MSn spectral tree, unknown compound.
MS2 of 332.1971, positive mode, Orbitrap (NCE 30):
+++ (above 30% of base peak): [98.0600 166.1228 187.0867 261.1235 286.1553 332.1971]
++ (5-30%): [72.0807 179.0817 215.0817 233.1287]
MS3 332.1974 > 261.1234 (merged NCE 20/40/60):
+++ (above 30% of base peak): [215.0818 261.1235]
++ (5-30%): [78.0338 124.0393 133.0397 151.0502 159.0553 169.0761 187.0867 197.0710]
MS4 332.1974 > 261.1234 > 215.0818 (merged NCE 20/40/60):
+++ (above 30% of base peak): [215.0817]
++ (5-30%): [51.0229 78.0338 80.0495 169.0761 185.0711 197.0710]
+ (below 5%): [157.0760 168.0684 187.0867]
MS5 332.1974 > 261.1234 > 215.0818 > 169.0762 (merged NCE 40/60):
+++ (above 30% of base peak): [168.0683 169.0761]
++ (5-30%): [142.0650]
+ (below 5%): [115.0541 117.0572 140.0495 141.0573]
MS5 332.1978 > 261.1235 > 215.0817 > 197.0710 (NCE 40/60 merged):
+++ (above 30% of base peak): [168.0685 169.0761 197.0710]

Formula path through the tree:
C18H26N3O3+ -(C4H9N)-> C14H17N2O3+ -(C2H6O)-> C12H11N2O2+ -(CH2O2)-> C11H9N2+
C18H26N3O3+ -(C4H9N)-> C14H17N2O3+ -(C2H6O)-> C12H11N2O2+ -(H2O)-> C12H9N2O+
ADDUCT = [M+H]+
FORMULA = C18H25N3O3
SMILES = CCOC(=O)c1cccnc1N1CCC(C(=O)N2CCCC2)CC1
